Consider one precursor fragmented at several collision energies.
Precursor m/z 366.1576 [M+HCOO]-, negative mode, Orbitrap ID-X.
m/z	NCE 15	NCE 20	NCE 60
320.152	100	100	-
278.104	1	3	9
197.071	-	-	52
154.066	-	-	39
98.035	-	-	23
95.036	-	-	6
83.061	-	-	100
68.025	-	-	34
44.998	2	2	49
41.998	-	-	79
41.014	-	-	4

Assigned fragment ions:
320.152 C18H18N5O-, 197.071 C12H9N2O-, 154.066 C11H8N-, 68.025 C2H2N3-, 41.998 CNO-
Top-ranked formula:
C18H19N5O
SMILES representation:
CC(C)n1ncnc1CNC(=O)c1cncc(-c2ccccc2)c1
